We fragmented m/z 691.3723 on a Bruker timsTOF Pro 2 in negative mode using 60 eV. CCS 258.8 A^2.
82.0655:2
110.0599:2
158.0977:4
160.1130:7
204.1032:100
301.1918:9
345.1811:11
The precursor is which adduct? [2M-H]-
Anyone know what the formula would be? C19H26N2O4
What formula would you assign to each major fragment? 345.1811 C19H25N2O4-; 301.1918 C18H25N2O2-; 204.1032 C12H14NO2-; 160.1130 C11H14N-; 158.0977 C11H12N-
Give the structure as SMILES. C1CC(CCNC(=O)N2CCC(c3ccccc3C(=O)O)CC2)CO1
